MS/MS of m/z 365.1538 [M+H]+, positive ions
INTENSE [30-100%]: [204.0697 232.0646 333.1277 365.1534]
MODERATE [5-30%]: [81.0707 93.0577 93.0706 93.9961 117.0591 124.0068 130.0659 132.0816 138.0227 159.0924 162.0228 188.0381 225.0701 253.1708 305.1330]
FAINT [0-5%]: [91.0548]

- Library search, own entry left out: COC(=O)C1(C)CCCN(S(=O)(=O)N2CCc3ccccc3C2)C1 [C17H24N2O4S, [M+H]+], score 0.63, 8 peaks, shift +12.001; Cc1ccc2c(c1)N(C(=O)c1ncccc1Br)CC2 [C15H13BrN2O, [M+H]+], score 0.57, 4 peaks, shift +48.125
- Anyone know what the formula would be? C18H24N2O4S
- Note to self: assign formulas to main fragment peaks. 333.1277 C17H21N2O3S+; 232.0646 C9H14NO4S+; 204.0697 C8H14NO3S+; 188.0381 C7H10NO3S+; 132.0816 C9H10N+
- Groups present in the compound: ester; methoxy; sulfonamide; benzene ring; piperidine
- Structure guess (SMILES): COC(=O)C1CC2CCC1N(S(=O)(=O)N1CCc3ccccc3C1)C2
- MS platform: Bruker timsTOF Pro 2
- Energy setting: stepped 20/40/60 eV
- Collision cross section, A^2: 174.3
